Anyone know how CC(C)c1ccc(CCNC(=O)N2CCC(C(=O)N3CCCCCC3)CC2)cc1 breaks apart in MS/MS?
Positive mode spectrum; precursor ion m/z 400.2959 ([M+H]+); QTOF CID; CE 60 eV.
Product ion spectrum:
{194.154, 999}[C12H20NO+] {126.092, 246}[C7H12NO+] {237.159, 215}[C13H21N2O2+]
{112.076, 191}[C6H10NO+] {100.112, 190}[C6H14N+] {83.086, 157}[C6H11+]
{98.098, 147}[C6H12N+] {84.081, 102}[C5H10N+] {119.087, 82}[C9H11+]
{91.054, 36}[C7H7+] {94.064, 30}[C6H8N+] {67.054, 25}[C5H7+]
Collision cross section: 199.0
